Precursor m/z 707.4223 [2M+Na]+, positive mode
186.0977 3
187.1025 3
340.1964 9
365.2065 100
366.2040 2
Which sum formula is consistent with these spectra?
C18H26N6O
Instrument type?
Bruker timsTOF Pro 2
CE:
stepped 20/40/60 eV
